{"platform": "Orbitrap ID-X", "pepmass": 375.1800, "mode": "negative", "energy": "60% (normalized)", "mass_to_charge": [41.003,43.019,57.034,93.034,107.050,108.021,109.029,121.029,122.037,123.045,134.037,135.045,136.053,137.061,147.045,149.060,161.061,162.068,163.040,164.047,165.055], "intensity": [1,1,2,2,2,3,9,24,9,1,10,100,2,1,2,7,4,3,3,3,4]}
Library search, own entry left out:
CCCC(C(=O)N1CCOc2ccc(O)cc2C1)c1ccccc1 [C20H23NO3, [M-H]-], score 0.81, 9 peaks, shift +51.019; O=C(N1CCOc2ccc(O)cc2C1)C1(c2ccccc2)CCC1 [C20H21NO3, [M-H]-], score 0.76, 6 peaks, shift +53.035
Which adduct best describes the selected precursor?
[M-H]-
Determine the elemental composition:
C21H28O6
How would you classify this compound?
Phenylpropanoids and polyketides > Diarylheptanoids > Linear diarylheptanoids
Biosynthetic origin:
Shikimates and Phenylpropanoids; Diarylheptanoids; Linear diarylheptanoids
Canonical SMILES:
COc1cc(CCC(O)CC(O)CCc2ccc(O)c(OC)c2)ccc1O
Common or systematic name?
1,7-bis(4-hydroxy-3-methoxyphenyl)heptane-3,5-diol
Which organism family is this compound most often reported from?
Zingiberaceae
